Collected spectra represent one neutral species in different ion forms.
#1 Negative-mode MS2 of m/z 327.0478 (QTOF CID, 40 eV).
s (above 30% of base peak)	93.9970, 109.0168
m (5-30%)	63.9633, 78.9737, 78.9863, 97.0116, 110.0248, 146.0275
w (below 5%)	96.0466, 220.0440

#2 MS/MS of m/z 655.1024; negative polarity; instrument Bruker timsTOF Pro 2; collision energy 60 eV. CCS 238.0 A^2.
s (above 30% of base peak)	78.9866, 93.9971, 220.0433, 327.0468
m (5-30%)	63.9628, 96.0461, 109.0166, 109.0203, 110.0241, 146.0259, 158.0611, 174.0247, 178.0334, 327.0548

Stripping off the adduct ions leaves 328.0551 from 327.0478 as [M-H]-, 328.0548 from 655.1024 as [2M-H]-.
Molecular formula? C13H16N2O4S2. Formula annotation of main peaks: from the [M-H]- precursor, 110.0248 C5H4NO2-; 93.9970 CH4NO2S-; 78.9863 CH3O2S-; 78.9737 HNO2S-; 63.9633 O2S-. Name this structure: 5-(methanesulfonamidomethyl)-N-[(5-methylthiophen-2-yl)methyl]furan-2-carboxamide. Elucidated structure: c1cc(C(=O)NCc2ccc(C)s2)oc1CNS(C)(=O)=O.
